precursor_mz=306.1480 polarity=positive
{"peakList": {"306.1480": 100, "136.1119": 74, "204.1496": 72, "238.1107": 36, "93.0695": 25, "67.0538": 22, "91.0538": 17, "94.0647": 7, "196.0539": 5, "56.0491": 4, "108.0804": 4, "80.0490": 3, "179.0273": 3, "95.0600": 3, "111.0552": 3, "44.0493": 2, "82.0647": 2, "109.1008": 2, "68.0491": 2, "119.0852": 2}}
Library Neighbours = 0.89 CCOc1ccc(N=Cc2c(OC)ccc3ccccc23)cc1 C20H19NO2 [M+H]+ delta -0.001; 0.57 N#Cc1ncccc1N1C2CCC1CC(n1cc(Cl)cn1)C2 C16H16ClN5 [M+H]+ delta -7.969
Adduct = [M+H]+
Candidate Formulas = C15H20ClN5 (0.0 ppm), C20H19NO2 (-2.8 ppm), C9H21F2N3O6 (+2.9 ppm), C12H21ClFN5O (-3.7 ppm), C14H24ClNO4 (+4.4 ppm); 13 CHNOPSFCl formulas within 5 ppm
Formula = C15H20ClN5
Fragments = 238.1107 C12H17ClN3+, 204.1496 C12H18N3+, 136.1119 C9H14N+, 108.0804 C7H10N+, 94.0647 C6H8N+, 93.0695 C7H9+, 91.0538 C7H7+, 67.0538 C5H7+
Smiles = Clc1cnn(C2CC3CCC(C2)N3CCn2cccn2)c1
Instrument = Orbitrap ID-X
Collision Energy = stepped or merged NCE 20/30/60
